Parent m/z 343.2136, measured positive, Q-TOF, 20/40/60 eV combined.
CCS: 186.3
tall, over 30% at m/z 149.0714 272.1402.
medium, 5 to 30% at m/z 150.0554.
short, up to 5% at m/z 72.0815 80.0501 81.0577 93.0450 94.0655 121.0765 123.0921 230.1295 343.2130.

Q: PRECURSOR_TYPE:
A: [M+H]+
Q: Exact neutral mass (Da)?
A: 342.2056
Q: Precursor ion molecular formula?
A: C19H27N4O2+
Q: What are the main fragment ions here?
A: 272.1402 C15H18N3O2+; 150.0554 C8H8NO2+; 149.0714 C8H9N2O+; 123.0921 C7H11N2+
Q: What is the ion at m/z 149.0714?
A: C8H9N2O+
Q: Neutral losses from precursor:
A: C4H9N (pyrrolidine) to 272.1402
Q: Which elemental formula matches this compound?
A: C19H26N4O2
Q: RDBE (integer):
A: 9
Q: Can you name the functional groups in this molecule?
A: amide; tertiary amine; pyrrolidine; furan; pyrazole
Q: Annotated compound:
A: 2-methyl-N-[2-(5-methylfuran-2-yl)-2-(pyrrolidin-1-yl)ethyl]-2H,4H,5H,6H-cyclopenta[c]pyrazole-3-carboxamide
Q: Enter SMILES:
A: Cc1ccc(C(CNC(=O)c2c3c(nn2C)CCC3)N2CCCC2)o1
